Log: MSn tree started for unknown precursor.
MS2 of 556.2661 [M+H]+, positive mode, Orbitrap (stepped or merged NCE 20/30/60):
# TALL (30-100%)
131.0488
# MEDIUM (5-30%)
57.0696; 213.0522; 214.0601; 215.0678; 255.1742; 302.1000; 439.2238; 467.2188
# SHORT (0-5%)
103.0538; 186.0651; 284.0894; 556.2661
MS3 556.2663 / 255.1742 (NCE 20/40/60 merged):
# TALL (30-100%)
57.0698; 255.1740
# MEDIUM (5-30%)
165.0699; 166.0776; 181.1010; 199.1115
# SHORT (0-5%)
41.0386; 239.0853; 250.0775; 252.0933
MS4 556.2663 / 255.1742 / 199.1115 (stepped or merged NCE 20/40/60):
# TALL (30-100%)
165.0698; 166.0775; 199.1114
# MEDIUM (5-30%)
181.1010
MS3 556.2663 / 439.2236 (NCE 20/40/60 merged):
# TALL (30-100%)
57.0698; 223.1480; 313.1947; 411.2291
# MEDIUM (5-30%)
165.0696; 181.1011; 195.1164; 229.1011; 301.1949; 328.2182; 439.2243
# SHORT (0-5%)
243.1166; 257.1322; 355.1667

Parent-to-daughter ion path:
C32H37F3NO4+, minus C14H14F3NO3 gives C18H23O+, minus C4H8 gives C14H15O+
1. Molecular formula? C32H36F3NO4
2. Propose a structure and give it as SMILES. Cc1cc(OC(CCC(F)(F)F)c2ccc(C(=O)NCCC(=O)O)cc2)cc(C)c1-c1ccc(C(C)(C)C)cc1
3. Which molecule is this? Adomeglivant
